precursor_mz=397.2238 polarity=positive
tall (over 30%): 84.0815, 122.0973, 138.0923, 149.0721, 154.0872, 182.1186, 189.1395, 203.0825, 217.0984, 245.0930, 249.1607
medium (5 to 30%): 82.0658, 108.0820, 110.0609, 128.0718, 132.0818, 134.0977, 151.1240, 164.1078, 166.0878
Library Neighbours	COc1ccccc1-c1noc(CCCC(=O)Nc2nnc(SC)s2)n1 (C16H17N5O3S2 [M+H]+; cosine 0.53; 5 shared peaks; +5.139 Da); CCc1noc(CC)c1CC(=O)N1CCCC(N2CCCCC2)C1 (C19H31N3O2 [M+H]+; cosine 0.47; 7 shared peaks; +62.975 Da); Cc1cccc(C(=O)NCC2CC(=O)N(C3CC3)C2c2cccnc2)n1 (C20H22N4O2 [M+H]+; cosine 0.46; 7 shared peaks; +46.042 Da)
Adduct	[M+H]+
Formula	C22H28N4O3
Fragments	245.0930 C13H13N2O3+, 217.0984 C12H13N2O2+, 203.0825 C11H11N2O2+, 189.1395 C12H17N2+, 149.0721 C8H9N2O+, 138.0923 C8H12NO+, 122.0973 C8H12N+, 84.0815 C5H10N+
Smiles	COc1ccc(-c2noc(CCCC(=O)N3CCC(N4CC=CC4)CC3)n2)cc1
Instrument	Bruker timsTOF Pro 2
Collision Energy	40 eV
Ccs	189.1
